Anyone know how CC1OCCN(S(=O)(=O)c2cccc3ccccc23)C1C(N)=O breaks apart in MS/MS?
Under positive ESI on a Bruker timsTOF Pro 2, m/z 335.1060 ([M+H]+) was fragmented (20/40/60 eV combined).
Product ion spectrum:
98.0609 86
100.0764 4
127.0552 100
145.0660 4
155.0614 4
191.0174 10
193.0327 4
290.0850 100
